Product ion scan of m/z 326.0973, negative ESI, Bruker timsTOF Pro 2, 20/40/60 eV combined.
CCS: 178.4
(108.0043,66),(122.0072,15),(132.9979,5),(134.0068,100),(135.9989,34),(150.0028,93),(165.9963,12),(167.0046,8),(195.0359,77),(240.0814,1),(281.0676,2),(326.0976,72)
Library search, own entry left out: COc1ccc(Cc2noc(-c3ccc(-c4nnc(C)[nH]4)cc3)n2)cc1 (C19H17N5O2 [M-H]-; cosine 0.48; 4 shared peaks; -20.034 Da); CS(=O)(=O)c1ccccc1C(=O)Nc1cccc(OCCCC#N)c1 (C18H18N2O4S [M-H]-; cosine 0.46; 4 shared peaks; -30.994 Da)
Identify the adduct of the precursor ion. [M-H]-
Q: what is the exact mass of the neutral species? 327.1041
Candidate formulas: C15H11F2N7 (+0.5 ppm), C17H17N3O2S (+1.3 ppm), C12H12F3N7O (-3.0 ppm), C19H18ClNO2 (+6.0 ppm), C13H17N3O7 (-6.3 ppm); 56 CHNOPSFCl formulas within 10 ppm
Best-fit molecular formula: C17H17N3O2S
m/z 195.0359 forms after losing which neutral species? C8H7N2
Canonical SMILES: CCONC(=O)c1ccc(SCc2cn3ccccc3n2)cc1
